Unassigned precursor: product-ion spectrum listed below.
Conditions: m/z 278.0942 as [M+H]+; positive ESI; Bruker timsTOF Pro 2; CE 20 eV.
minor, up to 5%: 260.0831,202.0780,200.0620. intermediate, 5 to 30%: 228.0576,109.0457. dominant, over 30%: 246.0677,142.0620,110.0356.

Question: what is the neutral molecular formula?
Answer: C13H12FN3O3
Question: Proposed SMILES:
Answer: COC(=O)c1n[nH]cc1NC(=O)Cc1cccc(F)c1
